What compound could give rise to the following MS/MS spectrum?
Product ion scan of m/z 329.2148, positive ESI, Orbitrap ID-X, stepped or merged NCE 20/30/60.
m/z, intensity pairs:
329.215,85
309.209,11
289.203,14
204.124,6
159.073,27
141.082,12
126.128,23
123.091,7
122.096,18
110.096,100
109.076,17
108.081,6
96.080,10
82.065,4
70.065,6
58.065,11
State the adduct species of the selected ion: [M+H]+. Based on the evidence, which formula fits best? C16H26F2N4O. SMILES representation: N(CCC1CCN(C)CC1)C(=O)Cc1c(C)nn(C(F)F)c1C.
